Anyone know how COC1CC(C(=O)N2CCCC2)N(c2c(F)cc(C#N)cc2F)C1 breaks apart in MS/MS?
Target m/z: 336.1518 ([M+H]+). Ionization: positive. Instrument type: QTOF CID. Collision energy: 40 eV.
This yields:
strong (>30%): 205.058
medium (5-30%): 237.084
Ion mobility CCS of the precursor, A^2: 174.1
